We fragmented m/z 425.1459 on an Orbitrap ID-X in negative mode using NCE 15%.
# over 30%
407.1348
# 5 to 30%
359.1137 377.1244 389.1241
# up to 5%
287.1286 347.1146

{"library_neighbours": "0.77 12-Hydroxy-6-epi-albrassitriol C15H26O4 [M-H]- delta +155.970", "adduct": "[M-H]-", "neutral_mass": "426.1526", "formula": "C20H26O10", "precursor_ion": "C20H25O10-", "fragments": "407.1348 C20H23O9-, 389.1241 C20H21O8-, 377.1244 C19H21O8-, 359.1137 C19H19O7-, 347.1146 C18H19O7-, 287.1286 C17H19O4-", "class": "Prenol lipids", "np_class": "Terpenoids; Triterpenoids", "name": "yadanziolide A", "smiles": "CC1=CC(=O)C(O)C2(C)C1CC1OC(=O)C(O)C3(O)C4(CO)OCC13C2C(O)C4O", "reported_from": "Brucea javanica, Brucea mollis"}
